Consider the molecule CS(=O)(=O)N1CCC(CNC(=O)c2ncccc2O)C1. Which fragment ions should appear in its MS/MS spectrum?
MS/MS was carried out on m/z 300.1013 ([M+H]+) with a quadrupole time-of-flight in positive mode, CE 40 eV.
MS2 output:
**Dominant (above 30% of base peak)** 84.081 94.029 122.024 162.059
**Intermediate (5-30%)** 82.065 108.012 112.040 151.051 179.085
**Minor (below 5%)** 83.073 96.045 101.108 108.045 121.040 135.056 160.043
